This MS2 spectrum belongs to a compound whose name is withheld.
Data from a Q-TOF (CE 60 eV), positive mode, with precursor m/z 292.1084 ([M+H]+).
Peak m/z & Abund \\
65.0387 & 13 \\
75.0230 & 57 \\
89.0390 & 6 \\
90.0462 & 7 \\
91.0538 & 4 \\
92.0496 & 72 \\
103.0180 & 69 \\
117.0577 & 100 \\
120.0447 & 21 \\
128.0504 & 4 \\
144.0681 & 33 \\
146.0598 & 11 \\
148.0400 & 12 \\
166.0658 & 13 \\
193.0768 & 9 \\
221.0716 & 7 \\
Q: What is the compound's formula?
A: C17H13N3O2
Q: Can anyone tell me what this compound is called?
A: N1-(quinolin-5-yl)benzene-1,3-dicarboxamide
Q: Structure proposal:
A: NC(=O)c1cccc(C(=O)Nc2cccc3ncccc23)c1
